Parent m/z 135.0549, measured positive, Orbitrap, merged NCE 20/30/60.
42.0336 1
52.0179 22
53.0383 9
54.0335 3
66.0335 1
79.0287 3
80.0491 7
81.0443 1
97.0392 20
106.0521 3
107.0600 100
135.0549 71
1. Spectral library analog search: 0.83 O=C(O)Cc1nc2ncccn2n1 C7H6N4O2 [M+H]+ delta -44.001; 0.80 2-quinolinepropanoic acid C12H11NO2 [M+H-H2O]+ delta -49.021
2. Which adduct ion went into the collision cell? [M+H-H2O]+
3. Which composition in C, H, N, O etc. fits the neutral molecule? C7H8N2O2
4. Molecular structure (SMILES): O=C(O)CCc1cnccn1
5. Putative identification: 3-(Pyrazin-2-yl)propanoic acid
